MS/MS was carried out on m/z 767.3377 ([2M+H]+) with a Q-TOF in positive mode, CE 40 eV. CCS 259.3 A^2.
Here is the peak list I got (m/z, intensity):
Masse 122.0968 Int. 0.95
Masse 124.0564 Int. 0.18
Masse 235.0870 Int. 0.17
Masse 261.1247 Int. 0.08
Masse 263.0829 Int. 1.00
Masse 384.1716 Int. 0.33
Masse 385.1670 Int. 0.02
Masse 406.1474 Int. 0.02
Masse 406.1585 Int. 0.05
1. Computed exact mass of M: 383.1645
2. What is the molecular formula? C21H22FN3O3
3. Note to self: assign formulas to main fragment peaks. 384.1716 C21H23FN3O3+, 263.0829 C13H12FN2O3+, 122.0968 C8H12N+
4. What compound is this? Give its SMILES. Cc1cccc(NC(=O)CNC(=O)C2CC(=O)N(c3ccccc3F)C2)c1C
